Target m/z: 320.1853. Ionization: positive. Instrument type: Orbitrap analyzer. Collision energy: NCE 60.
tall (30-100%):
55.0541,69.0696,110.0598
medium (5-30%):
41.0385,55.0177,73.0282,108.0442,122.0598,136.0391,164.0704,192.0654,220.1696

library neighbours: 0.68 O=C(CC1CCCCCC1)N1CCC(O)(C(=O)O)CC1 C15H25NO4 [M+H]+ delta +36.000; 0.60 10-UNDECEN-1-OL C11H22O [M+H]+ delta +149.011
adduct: [M+H]+
formula: C18H25NO4
precursor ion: C18H26NO4+
groups: carboxylic acid; amide; benzene ring
smiles: O=C(O)CCC(=O)Nc1ccc(OCCC2CCCCC2)cc1
